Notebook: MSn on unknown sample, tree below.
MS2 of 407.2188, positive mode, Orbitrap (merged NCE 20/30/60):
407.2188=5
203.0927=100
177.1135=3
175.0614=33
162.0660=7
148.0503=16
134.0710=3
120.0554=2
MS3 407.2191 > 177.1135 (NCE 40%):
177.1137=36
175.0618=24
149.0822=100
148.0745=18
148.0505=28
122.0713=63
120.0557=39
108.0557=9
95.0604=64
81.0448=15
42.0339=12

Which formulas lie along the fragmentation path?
C22H27N6O2+ -(C13H14N2O2)-> C9H13N4+
Q: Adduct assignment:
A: [M+H]+
Q: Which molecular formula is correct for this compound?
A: C22H26N6O2
Q: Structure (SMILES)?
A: CCn1cc(-c2nn(C)cc2C(=O)NC2CCCN(c3ccc(C)cc3)C2=O)cn1
